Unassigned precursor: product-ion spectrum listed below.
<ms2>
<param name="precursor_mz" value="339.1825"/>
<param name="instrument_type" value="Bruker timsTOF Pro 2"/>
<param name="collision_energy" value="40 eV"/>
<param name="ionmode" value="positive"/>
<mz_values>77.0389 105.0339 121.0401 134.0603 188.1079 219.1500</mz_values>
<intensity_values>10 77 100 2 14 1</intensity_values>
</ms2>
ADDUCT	[M+H]+
NEUTRAL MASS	338.1743
PRECURSOR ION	C19H23N4O2+
FRAGMENTS	188.1079 C12H14NO+; 121.0401 C6H5N2O+; 105.0339 C7H5O+
DIAGNOSTIC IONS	105.0339 = benzoyl; 77.0389 = phenyl
FORMULA	C19H22N4O2
RDBE	11
GROUPS	amide; urea; benzene ring; pyridine; piperidine
SMILES	N(C)(C(=O)Nc1cccnc1)C1CCN(C(=O)c2ccccc2)CC1
